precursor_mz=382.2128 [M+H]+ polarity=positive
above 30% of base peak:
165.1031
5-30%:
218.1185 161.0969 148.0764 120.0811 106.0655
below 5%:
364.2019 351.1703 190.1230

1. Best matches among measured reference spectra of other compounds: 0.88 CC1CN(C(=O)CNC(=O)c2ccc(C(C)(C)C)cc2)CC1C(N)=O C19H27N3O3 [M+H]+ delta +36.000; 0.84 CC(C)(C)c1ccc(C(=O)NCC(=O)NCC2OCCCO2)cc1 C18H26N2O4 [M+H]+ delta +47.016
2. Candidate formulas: C22H27N3O3 (+0.7 ppm), C20H29F2N3S (+1.3 ppm), C19H37Cl2NS (+8.3 ppm), C17H25F2N7O (-8.8 ppm); 50 CHNOPSFCl formulas within 10 ppm
3. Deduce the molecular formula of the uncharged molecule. C22H27N3O3
4. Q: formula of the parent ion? C22H28N3O3+
5. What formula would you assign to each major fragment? 218.1185 C13H16NO2+; 165.1031 C9H13N2O+; 161.0969 C11H13O+; 148.0764 C9H10NO+; 120.0811 C8H10N+; 106.0655 C7H8N+
6. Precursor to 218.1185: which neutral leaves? C9H12N2O
7. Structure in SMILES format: CNC(=O)C(NC(=O)CNC(=O)c1ccc(C(C)(C)C)cc1)c1ccccc1
8. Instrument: Bruker timsTOF Pro 2
9. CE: 20 eV
10. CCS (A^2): 204.1
